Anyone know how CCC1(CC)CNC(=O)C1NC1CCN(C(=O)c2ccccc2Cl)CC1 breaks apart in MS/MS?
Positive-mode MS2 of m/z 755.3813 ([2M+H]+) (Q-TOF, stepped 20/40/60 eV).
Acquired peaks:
> 100.114 49
> 111.000 22
> 138.994 132
> 169.134 85
> 210.070 43
> 222.070 98
> 378.195 1000
Ion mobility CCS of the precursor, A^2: 263.6
